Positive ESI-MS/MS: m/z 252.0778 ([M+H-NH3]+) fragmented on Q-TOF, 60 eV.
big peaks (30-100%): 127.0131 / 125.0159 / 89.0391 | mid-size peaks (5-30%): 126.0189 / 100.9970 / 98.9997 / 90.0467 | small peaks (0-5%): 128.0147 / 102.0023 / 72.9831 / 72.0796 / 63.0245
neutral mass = 268.0979
formula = C13H17ClN2O2
fragments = 125.0159 C7H6Cl+, 90.0467 C7H6+, 89.0391 C7H5+
diagnostic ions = 125.0159 = chlorobenzyl
smiles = CC(C)(CNC(=O)Cc1ccccc1Cl)C(N)=O
